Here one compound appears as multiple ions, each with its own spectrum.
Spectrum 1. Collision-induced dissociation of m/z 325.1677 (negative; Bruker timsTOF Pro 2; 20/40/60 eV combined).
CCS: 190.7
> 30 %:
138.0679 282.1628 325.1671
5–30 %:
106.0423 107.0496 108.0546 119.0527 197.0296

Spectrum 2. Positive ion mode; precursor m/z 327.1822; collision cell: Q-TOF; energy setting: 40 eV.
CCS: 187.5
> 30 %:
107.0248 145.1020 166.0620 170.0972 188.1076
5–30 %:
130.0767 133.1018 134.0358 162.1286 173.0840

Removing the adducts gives 326.1750 from 325.1677 as [M-H]-, 326.1749 from 327.1822 as [M+H]+.
Give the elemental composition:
C18H22N4O2
MS2 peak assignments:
from the [M+H]+ precursor, 188.1076 C12H14NO+; 170.0972 C12H12N+; 166.0620 C7H8N3O2+; 145.1020 C11H13+; 107.0248 C5H3N2O+
Write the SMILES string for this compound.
COCc1cc(NC(=O)N2CCc3c(C)cc(C)cc3C2)ncn1
